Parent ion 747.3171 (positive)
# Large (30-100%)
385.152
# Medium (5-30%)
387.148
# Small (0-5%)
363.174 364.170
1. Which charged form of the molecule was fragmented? [2M+Na]+
2. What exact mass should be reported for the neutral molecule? 362.1622
3. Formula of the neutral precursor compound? C17H23ClN6O
4. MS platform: Bruker timsTOF Pro 2
5. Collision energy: 40 eV
6. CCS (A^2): 271.6
